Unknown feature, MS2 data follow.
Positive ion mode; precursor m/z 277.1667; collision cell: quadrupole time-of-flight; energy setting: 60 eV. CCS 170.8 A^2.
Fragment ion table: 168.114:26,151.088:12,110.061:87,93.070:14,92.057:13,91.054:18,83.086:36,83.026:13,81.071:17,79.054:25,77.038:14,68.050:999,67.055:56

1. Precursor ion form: [M+H]+
2. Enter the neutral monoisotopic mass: 276.1586
3. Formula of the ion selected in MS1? C14H21N4O2+
4. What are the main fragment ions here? 110.061 C6H8NO+; 83.086 C6H11+; 68.050 C4H6N+; 67.055 C5H7+
5. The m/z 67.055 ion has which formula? C5H7+
6. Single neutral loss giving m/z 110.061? C8H13N3O
7. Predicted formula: C14H20N4O2
8. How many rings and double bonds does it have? 7
9. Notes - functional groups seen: aniline nitrogen
10. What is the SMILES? o1nc(C)c(CNc2nnc(CC3CCCC3)o2)c1C
11. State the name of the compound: 5-(cyclopentylmethyl)-N-[(3,5-dimethyl-1,2-oxazol-4-yl)methyl]-1,3,4-oxadiazol-2-amine
